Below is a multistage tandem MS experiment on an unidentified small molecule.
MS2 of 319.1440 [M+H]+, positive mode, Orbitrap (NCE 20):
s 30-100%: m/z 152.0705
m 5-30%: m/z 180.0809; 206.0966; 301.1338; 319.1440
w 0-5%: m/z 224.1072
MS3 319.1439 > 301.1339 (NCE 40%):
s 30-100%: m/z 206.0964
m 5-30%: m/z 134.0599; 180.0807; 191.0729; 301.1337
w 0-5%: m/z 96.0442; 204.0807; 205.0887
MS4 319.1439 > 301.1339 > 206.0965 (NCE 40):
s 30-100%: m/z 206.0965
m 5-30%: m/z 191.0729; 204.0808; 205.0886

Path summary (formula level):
C20H19N2O2+ -(H2O)-> C20H17N2O+ -(C5H5NO)-> C15H12N+
Q: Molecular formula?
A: C20H18N2O2
Q: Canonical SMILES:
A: OC(COc1ccccn1)Cn1c2ccccc2c2ccccc21
